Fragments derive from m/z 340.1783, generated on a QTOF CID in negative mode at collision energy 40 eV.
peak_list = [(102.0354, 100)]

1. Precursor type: [M-H]-
2. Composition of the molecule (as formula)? C18H23N5O2
3. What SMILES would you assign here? CC(C)c1noc(CCCNC(=O)N(C)Cc2ccc(C#N)cc2)n1
